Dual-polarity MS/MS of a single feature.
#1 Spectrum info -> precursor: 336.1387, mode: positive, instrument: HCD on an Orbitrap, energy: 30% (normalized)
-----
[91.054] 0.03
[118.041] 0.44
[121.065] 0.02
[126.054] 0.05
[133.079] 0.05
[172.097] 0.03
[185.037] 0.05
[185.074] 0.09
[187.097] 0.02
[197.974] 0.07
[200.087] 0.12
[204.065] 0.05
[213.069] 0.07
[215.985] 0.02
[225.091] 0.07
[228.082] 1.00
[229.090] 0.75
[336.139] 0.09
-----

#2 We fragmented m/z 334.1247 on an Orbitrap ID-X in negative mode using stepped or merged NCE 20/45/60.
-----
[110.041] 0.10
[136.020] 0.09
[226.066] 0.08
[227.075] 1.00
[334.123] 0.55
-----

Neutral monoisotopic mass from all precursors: 335.1314 from 336.1387 as [M+H]+, 335.1320 from 334.1247 as [M-H]-.
Best-fit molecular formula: C21H18FNO2. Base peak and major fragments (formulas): from the [M-H]- precursor, 227.075 C14H10FNO-; 136.020 C7H3FNO-; 110.041 C6H5FN-. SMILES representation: Cc1cccc(OCc2ccc(C(=O)Nc3ccc(F)cc3)cc2)c1.
